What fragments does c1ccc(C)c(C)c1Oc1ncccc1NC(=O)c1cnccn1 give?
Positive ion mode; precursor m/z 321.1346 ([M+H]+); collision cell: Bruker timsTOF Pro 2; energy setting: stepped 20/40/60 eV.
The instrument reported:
BIG PEAKS (above 30% of base peak): m/z 321.1351; 303.1245
MID-SIZE PEAKS (5-30%): m/z 241.0976; 199.0620; 197.1075; 154.0655; 105.0701; 103.0546; 79.0542; 79.0290; 77.0385
SMALL PEAKS (below 5%): m/z 275.1292; 213.1020; 183.0679; 182.0838; 170.0939; 155.0728; 143.0852; 128.0625; 107.0246
CCS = 178.3
